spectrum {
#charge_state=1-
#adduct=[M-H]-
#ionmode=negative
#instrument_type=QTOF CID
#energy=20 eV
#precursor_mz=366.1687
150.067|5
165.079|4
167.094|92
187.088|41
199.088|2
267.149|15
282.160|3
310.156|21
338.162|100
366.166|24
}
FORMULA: C18H21N7O2
FRAGMENTS: 167.094 C7H11N4O-, 165.079 C7H9N4O-, 150.067 C7H8N3O-
SMILES: CCc1ccccc1-n1cc(C(=O)N2CCCC(c3nc(=O)[nH][nH]3)C2)nn1
NAME: 5-{1-[1-(2-ethylphenyl)-1H-1,2,3-triazole-4-carbonyl]piperidin-3-yl}-2,3-dihydro-1H-1,2,4-triazol-3-one
